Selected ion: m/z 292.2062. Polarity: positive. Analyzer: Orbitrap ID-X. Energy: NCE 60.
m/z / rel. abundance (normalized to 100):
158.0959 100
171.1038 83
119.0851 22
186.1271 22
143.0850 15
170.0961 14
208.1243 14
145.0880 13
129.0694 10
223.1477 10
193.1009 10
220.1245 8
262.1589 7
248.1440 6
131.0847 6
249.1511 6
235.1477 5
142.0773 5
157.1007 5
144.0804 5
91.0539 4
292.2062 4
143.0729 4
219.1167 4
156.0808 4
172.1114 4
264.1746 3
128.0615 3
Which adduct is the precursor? [M+H-H2O]+. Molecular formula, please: C21H27NO. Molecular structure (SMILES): Cc1cc(C)cc(C(O)(c2cc(C)cc(C)c2)C2CCCN2)c1.
